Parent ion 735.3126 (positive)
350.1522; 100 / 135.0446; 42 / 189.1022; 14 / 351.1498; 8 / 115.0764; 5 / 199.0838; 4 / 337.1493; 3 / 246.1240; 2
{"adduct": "[2M+H]+", "formula": "C20H21N3O4", "fragments": "189.1022 C11H13N2O+; 135.0446 C8H7O2+", "smiles": "O=C(CNc1ccccc1N1CCCC1=O)NCc1ccc2c(c1)OCO2", "instrument": "Bruker timsTOF Pro 2", "collision_energy": "60 eV", "ccs": "259.0"}
